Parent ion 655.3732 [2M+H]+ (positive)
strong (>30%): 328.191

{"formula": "C20H25NO3", "rdbe": "9", "instrument": "Bruker timsTOF Pro 2", "collision_energy": "20 eV", "ccs": "260.0"}
